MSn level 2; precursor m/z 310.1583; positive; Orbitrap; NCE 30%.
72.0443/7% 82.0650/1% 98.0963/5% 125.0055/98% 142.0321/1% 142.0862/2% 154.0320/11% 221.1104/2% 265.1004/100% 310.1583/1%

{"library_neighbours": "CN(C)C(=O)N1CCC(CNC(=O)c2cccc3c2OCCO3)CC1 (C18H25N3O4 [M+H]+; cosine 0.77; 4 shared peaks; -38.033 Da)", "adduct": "[M+H]+", "formula": "C15H23N3O2S", "fragments": "265.1004 C13H17N2O2S+; 154.0320 C7H8NOS+; 125.0055 C6H5OS+", "rdbe": "6", "smiles": "Cc1csc(C(=O)NCC2CCN(C(=O)N(C)C)CC2)c1"}
